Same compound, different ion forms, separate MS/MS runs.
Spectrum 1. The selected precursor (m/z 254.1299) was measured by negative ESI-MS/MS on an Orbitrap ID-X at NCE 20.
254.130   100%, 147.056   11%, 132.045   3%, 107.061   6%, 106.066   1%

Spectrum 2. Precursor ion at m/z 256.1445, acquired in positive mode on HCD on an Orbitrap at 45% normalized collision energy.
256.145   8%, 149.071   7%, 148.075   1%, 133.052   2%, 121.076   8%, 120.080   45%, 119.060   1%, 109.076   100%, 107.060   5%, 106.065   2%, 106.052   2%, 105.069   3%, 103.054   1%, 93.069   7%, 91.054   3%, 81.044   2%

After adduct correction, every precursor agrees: 255.1372 from 254.1299 as [M-H]-, 255.1372 from 256.1445 as [M+H]+.
- what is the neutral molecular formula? C15H17N3O
- What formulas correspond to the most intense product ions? from the [M-H]- precursor, 147.056 C8H7N2O-, 107.061 C6H7N2-
- Deduced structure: C(=O)(Cn1ccnc1C1CC1)Nc1ccccc1C
